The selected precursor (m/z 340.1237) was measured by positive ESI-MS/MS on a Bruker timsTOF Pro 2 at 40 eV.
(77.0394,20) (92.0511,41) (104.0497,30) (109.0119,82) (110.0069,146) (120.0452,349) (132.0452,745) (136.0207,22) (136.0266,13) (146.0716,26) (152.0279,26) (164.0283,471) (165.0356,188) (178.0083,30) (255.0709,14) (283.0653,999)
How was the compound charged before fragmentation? [M+H]+. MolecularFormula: C17H17N5OS. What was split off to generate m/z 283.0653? C3H7N. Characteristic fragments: 77.0394 = phenyl. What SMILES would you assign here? O=C(NC1CC1)c1ccc(NCc2nc(-c3cccs3)n[nH]2)cc1. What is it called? N-cyclopropyl-4-({[3-(thiophen-2-yl)-1H-1,2,4-triazol-5-yl]methyl}amino)benzamide.
